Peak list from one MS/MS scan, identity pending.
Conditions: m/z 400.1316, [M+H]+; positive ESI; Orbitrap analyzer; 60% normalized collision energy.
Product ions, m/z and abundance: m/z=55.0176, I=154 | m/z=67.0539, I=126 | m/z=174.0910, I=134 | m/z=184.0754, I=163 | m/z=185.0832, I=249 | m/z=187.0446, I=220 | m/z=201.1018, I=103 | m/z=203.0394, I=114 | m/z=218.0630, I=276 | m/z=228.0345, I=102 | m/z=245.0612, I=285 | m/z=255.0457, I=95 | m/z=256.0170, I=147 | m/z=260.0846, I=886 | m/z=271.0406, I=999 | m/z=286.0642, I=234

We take [M+H]+, so the intact neutral weighs 400.1316 - 1.0073 = 399.1243 Da.
Note: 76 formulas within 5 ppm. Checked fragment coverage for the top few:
C14H22N7O3PS +0.2 ppm, 97%
C13H18FN9O3S +1.5 ppm, 97%
C12H17N9O7 -1.9 ppm, 100%
C20H21N3O4S -2.4 ppm, 100%
Fragment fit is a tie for C20H21N3O4S and C12H17N9O7. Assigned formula C20H21N3O4S (-2.4 ppm, RDBE 12).
Peak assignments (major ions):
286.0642 C14H12N3O2S+, loss of C6H10O2
260.0846 C13H14N3OS+, loss of C7H8O3
67.0539 C5H7+, loss of C15H15N3O4S
55.0176 C3H3O+, loss of C17H19N3O3S
Substructures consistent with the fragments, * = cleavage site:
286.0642 *C(=O)Nc1nc(-c2c(C)[nH]c3ccc(OC)cc23)cs1
260.0846 *Nc1nc(-c2c(C)[nH]c3ccc(OC)cc23)cs1
Result: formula C20H21N3O4S, SMILES COc1ccc2[nH]c(C)c(-c3csc(NC(=O)C4CC(=O)OC4(C)C)n3)c2c1
Stereochemical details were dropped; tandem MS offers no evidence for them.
